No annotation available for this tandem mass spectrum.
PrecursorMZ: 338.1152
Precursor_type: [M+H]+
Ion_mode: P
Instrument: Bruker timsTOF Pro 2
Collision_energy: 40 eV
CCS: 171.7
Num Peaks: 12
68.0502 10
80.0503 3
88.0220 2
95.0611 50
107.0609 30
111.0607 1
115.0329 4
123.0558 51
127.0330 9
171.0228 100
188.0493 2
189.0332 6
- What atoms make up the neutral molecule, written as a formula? C13H18F3N3O2S
- Putative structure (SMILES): O=S(=O)(NC1(C(F)(F)F)CCCCC1)c1cnc2n1CCC2
- Exam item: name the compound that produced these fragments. N-[1-(trifluoromethyl)cyclohexyl]-5H,6H,7H-pyrrolo[1,2-a]imidazole-3-sulfonamide
